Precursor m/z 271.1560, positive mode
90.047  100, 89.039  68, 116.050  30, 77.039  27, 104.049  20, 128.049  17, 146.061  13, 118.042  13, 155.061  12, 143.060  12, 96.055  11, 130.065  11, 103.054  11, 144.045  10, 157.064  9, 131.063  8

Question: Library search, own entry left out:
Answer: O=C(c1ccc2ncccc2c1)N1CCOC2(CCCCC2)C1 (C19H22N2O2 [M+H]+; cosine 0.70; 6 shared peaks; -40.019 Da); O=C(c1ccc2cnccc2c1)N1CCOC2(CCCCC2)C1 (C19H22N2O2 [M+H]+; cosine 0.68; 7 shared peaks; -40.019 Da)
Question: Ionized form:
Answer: [M+H]+
Question: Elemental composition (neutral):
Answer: C15H18N4O
Question: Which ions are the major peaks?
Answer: 116.050 C8H6N+, 90.047 C7H6+, 89.039 C7H5+
Question: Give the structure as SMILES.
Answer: O=C(Nc1cc[nH]n1)c1cccc(CN2CCCC2)c1
Question: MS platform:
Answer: Bruker timsTOF Pro 2
Question: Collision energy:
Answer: 60 eV
Question: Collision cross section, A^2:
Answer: 173.1
